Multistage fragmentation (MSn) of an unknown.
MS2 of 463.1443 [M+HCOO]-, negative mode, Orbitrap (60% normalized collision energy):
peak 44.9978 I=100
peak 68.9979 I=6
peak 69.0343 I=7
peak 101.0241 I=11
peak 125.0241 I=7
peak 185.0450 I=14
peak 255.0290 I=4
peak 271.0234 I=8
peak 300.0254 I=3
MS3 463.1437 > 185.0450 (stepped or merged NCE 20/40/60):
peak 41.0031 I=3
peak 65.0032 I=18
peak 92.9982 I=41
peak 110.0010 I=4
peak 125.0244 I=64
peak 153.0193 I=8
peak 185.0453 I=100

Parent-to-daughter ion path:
C19H27O13- -(C11H18O8)-> C8H9O5-
FORMULA: C18H26O11
NP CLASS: Terpenoids / Monoterpenoids / Secoiridoid monoterpenoids
SMILES: CC=C1C(OC2OC(CO)C(O)C(O)C2O)OC=C(C(=O)OC)C1CC(=O)OC
NAME: oleoside dimethyl ester
MAIN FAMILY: Oleaceae
